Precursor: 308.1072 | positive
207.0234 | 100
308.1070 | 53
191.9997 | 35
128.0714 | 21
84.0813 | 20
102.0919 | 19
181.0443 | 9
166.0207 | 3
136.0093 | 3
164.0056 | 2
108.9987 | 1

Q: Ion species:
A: [M+H]+
Q: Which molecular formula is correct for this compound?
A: C14H17N3O3S
Q: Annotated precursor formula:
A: C14H18N3O3S+
Q: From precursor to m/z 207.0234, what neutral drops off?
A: C5H11NO
Q: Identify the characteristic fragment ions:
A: 84.0813 = tetrahydropyridinium (piperidine type)
Q: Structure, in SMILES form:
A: COc1cccc2sc(NC(=O)N3CCC(O)CC3)nc12
Q: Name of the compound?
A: 4-hydroxy-N-(4-methoxy-1,3-benzothiazol-2-yl)piperidine-1-carboxamide
Q: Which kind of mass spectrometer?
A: Bruker timsTOF Pro 2
Q: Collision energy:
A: stepped 20/40/60 eV
Q: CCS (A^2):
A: 173.2
